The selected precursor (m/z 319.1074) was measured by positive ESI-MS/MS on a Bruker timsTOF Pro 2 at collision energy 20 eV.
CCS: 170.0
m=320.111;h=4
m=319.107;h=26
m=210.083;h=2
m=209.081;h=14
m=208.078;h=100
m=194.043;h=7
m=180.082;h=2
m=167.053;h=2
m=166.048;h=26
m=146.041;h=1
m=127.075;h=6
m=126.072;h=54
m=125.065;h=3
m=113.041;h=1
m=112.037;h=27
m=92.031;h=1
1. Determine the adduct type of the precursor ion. [M+H]+
2. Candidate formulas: C14H14F4N2O2 (+3.1 ppm), C9H21ClFN4O3P (-7.1 ppm), C19H14F4 (-9.6 ppm); 71 CHNOPSFCl formulas within 10 ppm
3. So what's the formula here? C14H14F4N2O2
4. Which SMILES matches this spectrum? Cc1ccc(NC(=O)C2CC(=O)N(CC(F)(F)F)C2)c(F)c1
